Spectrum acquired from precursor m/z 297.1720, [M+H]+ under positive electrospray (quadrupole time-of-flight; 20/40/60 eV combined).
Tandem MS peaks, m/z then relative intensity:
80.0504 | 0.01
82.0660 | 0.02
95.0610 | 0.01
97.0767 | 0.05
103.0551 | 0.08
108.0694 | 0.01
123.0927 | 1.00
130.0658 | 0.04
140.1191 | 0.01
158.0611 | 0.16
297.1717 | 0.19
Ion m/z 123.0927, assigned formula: C7H11N2+. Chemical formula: C17H20N4O. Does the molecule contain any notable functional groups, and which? amide, benzene ring, indole, pyrazole. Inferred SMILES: Cc1ccc2cc(C(=O)NC(C)c3cnn(C)c3C)[nH]c2c1.
